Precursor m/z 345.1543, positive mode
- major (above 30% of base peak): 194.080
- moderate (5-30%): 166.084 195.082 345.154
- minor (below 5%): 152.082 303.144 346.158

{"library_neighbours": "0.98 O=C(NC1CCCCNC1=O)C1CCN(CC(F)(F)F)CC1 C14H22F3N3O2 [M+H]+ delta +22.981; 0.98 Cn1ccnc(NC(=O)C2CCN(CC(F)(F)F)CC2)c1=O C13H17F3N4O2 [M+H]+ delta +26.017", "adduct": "[M+H]+", "candidate_formulas": "C16H23F2N2O2P (+1.5 ppm), C14H24ClF3N2O2 (-2.4 ppm), C15H19F3N4O2 (+2.9 ppm), C14H23F3O6 (+6.8 ppm), C13H27F2N2O2PS (-8.3 ppm); 62 CHNOPSFCl formulas within 10 ppm", "formula": "C15H19F3N4O2", "smiles": "CC(=O)Nc1cccnc1NC(=O)C1CCN(CC(F)(F)F)CC1", "instrument": "Bruker timsTOF Pro 2", "collision_energy": "20 eV", "ccs": "175.8"}
